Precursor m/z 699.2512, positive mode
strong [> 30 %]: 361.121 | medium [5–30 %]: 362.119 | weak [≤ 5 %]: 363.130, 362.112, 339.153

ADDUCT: [2M+Na]+
NEUTRAL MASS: 338.1300
FORMULA: C16H22N2O4S
RDBE: 7
INSTRUMENT: Bruker timsTOF Pro 2
COLLISION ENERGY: 60 eV
CCS: 263.8
